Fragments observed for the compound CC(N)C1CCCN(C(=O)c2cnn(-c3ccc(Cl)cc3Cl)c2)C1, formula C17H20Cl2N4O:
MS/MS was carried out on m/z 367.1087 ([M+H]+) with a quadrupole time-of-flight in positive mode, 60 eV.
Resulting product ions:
+++, 30-100%	171.9720; 176.0141; 183.9722; 238.9776 [C10H5Cl2N2O+]
++, 5-30%	144.9611 [C6H3Cl2+]; 147.9954; 156.9610; 175.0063 [C9H4ClN2+]; 182.9767; 196.9676; 204.0092; 210.9835 [C9H5Cl2N2+]; 211.9671; 212.9640
+, 0-5%	149.0033
